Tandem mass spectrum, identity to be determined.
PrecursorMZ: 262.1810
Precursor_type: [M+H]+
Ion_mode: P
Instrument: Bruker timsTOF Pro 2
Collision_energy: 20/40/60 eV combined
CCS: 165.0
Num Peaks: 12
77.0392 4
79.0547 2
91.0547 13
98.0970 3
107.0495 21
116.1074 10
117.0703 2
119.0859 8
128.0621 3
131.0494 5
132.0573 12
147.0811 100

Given [M+H]+, one obtains M = 262.1810 - 1.0073 = 261.1737 Da.
Within 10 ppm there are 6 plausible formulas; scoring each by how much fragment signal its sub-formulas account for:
C16H23NO2 +3.2 ppm, 100%
C11H24ClN5 +6.5 ppm, 56%
C9H20FN7O +9.1 ppm, 71%
Highest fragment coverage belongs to C16H23NO2, which deviates by +3.2 ppm and has RDBE 6.
Reading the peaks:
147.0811 C10H11O+, loss of C6H13NO
132.0573 C9H8O+, loss of C7H16NO
116.1074 C6H14NO+, loss of C10H10O
107.0495 C7H7O+, loss of C9H17NO; hydroxybenzyl
91.0547 C7H7+, loss of C9H17NO2; benzyl/tropylium
Formula C16H23NO2 - structure Oc1ccc2c(c1)C(NCC1CCCC1O)CCC2.
Configuration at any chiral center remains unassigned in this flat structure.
